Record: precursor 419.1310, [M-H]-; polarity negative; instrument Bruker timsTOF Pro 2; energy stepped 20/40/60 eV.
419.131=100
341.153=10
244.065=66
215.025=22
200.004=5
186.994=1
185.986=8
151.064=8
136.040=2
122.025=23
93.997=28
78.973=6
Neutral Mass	420.1389
Formula	C17H28N2O6S2
Smiles	CCOc1ccc(S(=O)(=O)NC2CCCCC2NS(C)(=O)=O)cc1OCC
